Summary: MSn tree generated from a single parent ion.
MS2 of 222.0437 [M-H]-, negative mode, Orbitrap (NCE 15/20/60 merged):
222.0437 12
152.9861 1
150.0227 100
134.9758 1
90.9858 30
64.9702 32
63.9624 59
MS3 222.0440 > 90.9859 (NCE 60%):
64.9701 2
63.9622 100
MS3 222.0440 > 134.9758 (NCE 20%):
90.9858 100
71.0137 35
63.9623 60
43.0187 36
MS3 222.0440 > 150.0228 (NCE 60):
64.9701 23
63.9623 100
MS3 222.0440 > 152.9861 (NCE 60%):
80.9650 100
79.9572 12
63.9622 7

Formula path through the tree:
C7H12NO5S- -(C5H9NO3)-> C2H3O2S-
C7H12NO5S- -(C4H9NO)-> C3H3O4S-
C7H12NO5S- -(C3H4O2)-> C4H8NO3S-
FORMULA	C7H13NO5S
SMILES	O=C(O)CCS(=O)(=O)N1CCOCC1
